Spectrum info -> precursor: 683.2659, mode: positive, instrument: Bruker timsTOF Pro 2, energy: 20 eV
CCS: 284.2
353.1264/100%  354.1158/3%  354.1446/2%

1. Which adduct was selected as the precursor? [2M+Na]+
2. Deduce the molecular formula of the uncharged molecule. C18H19FN2O3
